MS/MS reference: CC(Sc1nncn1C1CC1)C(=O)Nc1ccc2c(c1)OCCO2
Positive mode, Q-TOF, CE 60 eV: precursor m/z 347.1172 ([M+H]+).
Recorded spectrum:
| m/z | rel. int. | ion |
|---|---|---|
| 77.0389 | 29 | C6H5+ |
| 79.0546 | 25 | C6H7+ |
| 91.0549 | 27 | C7H7+ |
| 94.0657 | 41 | C6H8N+ |
| 102.0129 | 26 | C2H4N3S+ |
| 106.0660 | 38 | C7H8N+ |
| 122.0611 | 100 | C7H8NO+ |
| 134.0608 | 26 | C8H8NO+ |
| 135.0452 | 18 | C8H7O2+ |
| 136.0516 | 30 |  |
| 150.0560 | 51 | C8H8NO2+ |
| 151.0630 | 26 |  |
| 161.0603 | 27 | C10H9O2+ |
| 162.0562 | 18 | C9H8NO2+ |
| 168.0599 | 24 | C7H10N3S+ |
| 178.0870 | 71 | C10H12NO2+ |
Ion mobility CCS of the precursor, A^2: 182.6
